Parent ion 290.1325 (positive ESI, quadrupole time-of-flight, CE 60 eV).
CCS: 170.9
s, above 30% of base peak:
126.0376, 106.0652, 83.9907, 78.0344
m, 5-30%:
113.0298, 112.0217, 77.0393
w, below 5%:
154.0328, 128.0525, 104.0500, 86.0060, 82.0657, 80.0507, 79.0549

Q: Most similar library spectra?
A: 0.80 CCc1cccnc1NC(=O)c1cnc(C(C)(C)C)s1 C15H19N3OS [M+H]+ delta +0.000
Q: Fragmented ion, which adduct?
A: [M+H]+
Q: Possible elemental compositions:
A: C9H18F3N3O4 (+1.0 ppm), C15H19N3OS (+1.2 ppm), C14H24ClNOS (-5.2 ppm); 26 CHNOPSFCl formulas within 10 ppm
Q: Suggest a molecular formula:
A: C15H19N3OS
Q: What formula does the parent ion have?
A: C15H20N3OS+
Q: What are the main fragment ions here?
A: 126.0376 C6H8NS+; 113.0298 C5H7NS+; 112.0217 C5H6NS+; 106.0652 C7H8N+; 83.9907 C3H2NS+; 78.0344 C5H4N+; 77.0393 C6H5+
Q: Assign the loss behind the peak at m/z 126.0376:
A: C9H12N2O
Q: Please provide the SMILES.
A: CC(C)c1ncc(C(=O)N(C)C(C)c2ccccn2)s1
